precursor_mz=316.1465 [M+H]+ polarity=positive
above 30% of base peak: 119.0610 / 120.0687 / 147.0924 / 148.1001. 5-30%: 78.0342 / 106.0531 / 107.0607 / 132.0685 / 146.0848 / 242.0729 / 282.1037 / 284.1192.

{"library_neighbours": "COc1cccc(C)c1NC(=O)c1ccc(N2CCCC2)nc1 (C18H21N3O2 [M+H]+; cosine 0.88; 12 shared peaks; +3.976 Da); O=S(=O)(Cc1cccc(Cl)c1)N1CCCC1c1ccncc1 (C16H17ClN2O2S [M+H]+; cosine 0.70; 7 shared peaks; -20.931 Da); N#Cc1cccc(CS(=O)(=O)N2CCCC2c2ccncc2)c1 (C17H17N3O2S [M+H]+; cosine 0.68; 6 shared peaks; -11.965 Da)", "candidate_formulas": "C11H24Cl2FN5 (-0.2 ppm), C9H25N5O3S2 (-2.1 ppm), C17H18FN3O2 (+2.9 ppm), C12H19ClFN7 (+5.6 ppm), C13H27Cl2NO3 (+7.7 ppm); 37 CHNOPSFCl formulas within 10 ppm", "formula": "C17H18FN3O2", "fragments": "284.1192 C16H15FN3O+; 282.1037 C16H13FN3O+; 242.0729 C13H9FN3O+; 148.1001 C9H12N2+; 132.0685 C8H8N2+; 120.0687 C7H8N2+; 107.0607 C6H7N2+; 106.0531 C6H6N2+", "smiles": "COc1cc(F)ccc1NC(=O)c1ccc(N2CCCC2)nc1", "instrument": "Bruker timsTOF Pro 2", "collision_energy": "60 eV", "ccs": "180.6"}
